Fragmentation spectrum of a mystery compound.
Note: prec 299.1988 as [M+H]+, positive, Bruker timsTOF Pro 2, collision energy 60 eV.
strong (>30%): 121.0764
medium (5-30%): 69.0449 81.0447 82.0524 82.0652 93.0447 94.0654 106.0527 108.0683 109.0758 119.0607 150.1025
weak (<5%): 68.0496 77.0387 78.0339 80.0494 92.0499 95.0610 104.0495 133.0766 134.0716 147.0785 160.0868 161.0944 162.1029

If [M+H]+ is correct, the neutral compound is 299.1988 - 1.0073 = 298.1915 Da.
Within 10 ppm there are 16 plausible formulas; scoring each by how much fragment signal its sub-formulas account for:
C13H23FN6O -0.7 ppm, 99%
C15H27ClN4 -3.0 ppm, 83%
C16H22N6 +3.1 ppm, 100%
C13H26N6S -8.2 ppm, 99%
Fragment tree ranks C16H22N6 first (+3.1 ppm, RDBE 9).
The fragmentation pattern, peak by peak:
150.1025 C8H12N3+, loss of C8H11N3
121.0764 C7H9N2+, loss of C9H14N4
119.0607 C7H7N2+, loss of C9H16N4
108.0683 C6H8N2+, loss of C10H15N4
106.0527 C6H6N2+, loss of C10H17N4
82.0652 C5H8N+, loss of C11H15N5
82.0524 C4H6N2+, loss of C12H17N4
81.0447 C4H5N2+, loss of C12H18N4
69.0449 C3H5N2+, loss of C13H18N4
Likely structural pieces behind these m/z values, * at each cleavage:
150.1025 *CN1CCCC1c1ncc[nH]1
121.0764 *CCCC(*)c1ncc[nH]1
119.0607 *CCCC(*)c1ncc[nH]1
108.0683 *CCC(*)c1ncc[nH]1
Conclusion: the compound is c1c[nH]c(C2CCCN2Cc2nnc(C3CC3)n2C2CC2)n1, formula C16H22N6.
Isomers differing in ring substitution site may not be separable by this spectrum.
